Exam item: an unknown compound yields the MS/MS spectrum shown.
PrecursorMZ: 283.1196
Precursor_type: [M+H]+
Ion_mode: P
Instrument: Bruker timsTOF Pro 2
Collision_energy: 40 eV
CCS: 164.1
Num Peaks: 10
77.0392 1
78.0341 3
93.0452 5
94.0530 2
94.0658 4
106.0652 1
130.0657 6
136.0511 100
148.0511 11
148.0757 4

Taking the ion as [M+H]+, the neutral mass is 283.1196 - 1.0073 = 282.1123 Da.
Within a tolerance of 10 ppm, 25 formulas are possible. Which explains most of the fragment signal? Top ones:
C12H15FN4O3 -1.8 ppm, 100%
C15H14N4O2 +2.3 ppm, 100%
C10H15ClN8 +5.3 ppm, 100%
Fragment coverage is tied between C15H14N4O2 and C10H15ClN8; the assignment is C15H14N4O2 (+2.3 ppm, RDBE 11).
Assign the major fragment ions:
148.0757 C9H10NO+, loss of C6H5N3O
148.0511 C7H6N3O+, loss of C8H9NO
136.0511 C6H6N3O+, loss of C9H9NO
130.0657 C9H8N+, loss of C6H7N3O2
94.0658 C6H8N+, loss of C9H7N3O2
Give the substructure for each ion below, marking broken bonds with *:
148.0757 *CCC(=O)Nc1ccccc1
148.0511 *Cn1nc2ccccn2c1=O
136.0511 *n1nc2ccccn2c1=O
94.0658 *Nc1ccccc1
This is 3-{3-oxo-2H,3H-[1,2,4]triazolo[4,3-a]pyridin-2-yl}-N-phenylpropanamide (C15H14N4O2): O=C(CCn1nc2ccccn2c1=O)Nc1ccccc1
